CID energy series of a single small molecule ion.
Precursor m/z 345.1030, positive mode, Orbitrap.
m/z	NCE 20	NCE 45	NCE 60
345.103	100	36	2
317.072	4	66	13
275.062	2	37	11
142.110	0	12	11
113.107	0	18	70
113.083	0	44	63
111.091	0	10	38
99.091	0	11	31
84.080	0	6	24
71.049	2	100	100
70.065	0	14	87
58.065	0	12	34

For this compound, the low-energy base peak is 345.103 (C15H22ClN2O3S+) and the high-energy base peak is 71.049 (C4H7O+).
Which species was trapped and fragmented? [M+H]+
Which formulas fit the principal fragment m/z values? 317.072 C13H18ClN2O3S+; 275.062 C11H16ClN2O2S+; 142.110 C7H14N2O+; 113.107 C6H13N2+; 113.083 C6H11NO+; 111.091 C6H11N2+; 99.091 C5H11N2+; 84.080 C5H10N+
So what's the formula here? C15H21ClN2O3S
Structural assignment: O=S(=O)(c1cccc(Cl)c1)N1CCCN(C2CCOC2)CC1
